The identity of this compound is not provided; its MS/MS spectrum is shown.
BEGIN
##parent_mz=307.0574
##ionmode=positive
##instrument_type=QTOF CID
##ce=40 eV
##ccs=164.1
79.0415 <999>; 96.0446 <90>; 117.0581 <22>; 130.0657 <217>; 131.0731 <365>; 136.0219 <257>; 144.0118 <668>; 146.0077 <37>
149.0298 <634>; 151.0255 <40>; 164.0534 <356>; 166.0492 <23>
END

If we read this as [M+H]+, the neutral should be 307.0574 - 1.0073 = 306.0501 Da.
80 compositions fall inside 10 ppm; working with C14H14N2O2S2 (+1.5 ppm; RDBE 9).
Main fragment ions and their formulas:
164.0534 C9H10NS+, loss of C5H5NO2S
149.0298 C8H7NS+, loss of C6H8NO2S
144.0118 C5H6NO2S+, loss of C9H9NS
136.0219 C7H6NS+, loss of C7H9NO2S
131.0731 C9H9N+, loss of C5H6NO2S2
130.0657 C9H8N+, loss of C5H7NO2S2
79.0415 C5H5N+, loss of C9H10NO2S2
Substructures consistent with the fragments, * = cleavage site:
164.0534 *N1CC(C)Sc2ccccc21
149.0298 *C1CN(*)c2ccccc2S1
144.0118 *S(=O)(=O)c1cccnc1
79.0415 *c1cccnc1
The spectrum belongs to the C14H14N2O2S2 compound c1cncc(S(=O)(=O)N2CC(C)Sc3ccccc32)c1.
